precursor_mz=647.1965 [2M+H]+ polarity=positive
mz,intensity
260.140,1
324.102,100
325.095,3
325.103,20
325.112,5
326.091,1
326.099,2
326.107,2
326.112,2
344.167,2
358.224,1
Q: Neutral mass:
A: 323.0940
Q: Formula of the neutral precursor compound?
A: C14H17N3O4S
Q: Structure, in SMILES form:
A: COc1ccc(-c2nnc3n2CCS(=O)(=O)CC3)cc1OC
Q: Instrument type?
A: Bruker timsTOF Pro 2
Q: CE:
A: 20/40/60 eV combined
Q: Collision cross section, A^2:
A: 247.8
